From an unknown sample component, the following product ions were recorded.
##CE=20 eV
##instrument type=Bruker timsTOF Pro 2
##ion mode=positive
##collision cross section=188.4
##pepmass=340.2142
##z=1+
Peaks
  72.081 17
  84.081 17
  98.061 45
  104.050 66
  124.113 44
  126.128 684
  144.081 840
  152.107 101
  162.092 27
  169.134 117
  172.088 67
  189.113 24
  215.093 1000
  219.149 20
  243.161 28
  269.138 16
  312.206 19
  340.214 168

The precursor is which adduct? [M+H]+. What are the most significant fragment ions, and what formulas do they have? 215.093 C11H11N4O+, 172.088 C10H10N3+, 169.134 C9H17N2O+, 152.107 C9H14NO+, 126.128 C8H16N+. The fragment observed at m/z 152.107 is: C9H14NO+. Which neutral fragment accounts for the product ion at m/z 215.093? C8H15N. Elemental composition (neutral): C19H25N5O. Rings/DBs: 10. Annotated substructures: urea; benzene ring. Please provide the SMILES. CC(NC(=O)N(CC1CC1)CC1CC1)c1cn(-c2ccccc2)nn1.
